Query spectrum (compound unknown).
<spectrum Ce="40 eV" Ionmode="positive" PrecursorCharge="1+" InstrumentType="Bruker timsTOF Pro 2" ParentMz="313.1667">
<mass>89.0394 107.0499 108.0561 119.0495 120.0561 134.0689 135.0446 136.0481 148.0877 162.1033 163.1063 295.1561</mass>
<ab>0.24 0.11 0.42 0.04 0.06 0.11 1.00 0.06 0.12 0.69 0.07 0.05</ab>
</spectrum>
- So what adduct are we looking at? [M+H]+
- What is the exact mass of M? 312.1586
- Which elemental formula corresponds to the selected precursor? C17H21N4O2+
- What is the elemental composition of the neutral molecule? C17H20N4O2
- What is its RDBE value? 10
- Moieties: amide, alcohol, aniline nitrogen, benzene ring, pyrrolidine
- Exam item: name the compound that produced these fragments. 3-(hydroxymethyl)-N-{[1-(pyridazin-3-yl)pyrrolidin-2-yl]methyl}benzamide
- Structure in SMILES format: O=C(NCC1CCCN1c1cccnn1)c1cccc(CO)c1
